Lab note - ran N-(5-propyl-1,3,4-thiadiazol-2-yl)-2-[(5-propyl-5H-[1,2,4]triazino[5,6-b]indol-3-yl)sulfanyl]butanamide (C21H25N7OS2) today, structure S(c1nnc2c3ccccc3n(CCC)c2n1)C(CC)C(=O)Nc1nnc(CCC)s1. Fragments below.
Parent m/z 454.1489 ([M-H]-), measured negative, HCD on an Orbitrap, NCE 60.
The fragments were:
>30%	251.103
5-30%	57.975 172.009 173.017 180.043 [C10H4N4-] 181.051 [C10H5N4-]
<5%	215.063 223.097 243.069
